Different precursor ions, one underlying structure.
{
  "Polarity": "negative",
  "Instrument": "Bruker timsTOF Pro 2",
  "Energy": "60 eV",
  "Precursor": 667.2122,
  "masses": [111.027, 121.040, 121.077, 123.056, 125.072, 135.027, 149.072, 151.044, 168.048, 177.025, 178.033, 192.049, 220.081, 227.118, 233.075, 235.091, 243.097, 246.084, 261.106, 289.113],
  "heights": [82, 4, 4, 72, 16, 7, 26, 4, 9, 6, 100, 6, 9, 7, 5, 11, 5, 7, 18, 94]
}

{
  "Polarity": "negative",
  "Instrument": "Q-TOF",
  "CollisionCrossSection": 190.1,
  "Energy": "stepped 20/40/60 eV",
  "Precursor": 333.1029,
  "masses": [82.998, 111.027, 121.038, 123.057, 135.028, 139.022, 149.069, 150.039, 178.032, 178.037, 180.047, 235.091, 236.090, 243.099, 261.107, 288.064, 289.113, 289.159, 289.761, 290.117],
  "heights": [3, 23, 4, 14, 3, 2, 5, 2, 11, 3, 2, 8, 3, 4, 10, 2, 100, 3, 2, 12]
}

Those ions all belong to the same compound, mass 334.1097 from 667.2122 as [2M-H]-, 334.1102 from 333.1029 as [M-H]-.
1. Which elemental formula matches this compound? C15H18N4O3S
2. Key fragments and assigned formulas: from the [M-H]- precursor, 289.113 C14H17N4OS-; 178.032 C9H8NOS-; 111.027 C6H7S-
3. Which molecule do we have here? 1-[1-(3-ethylthiophene-2-carbonyl)piperidin-3-yl]-1H-1,2,3-triazole-4-carboxylic acid
4. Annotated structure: c1(C(=O)N2CCCC(n3cc(C(=O)O)nn3)C2)sccc1CC
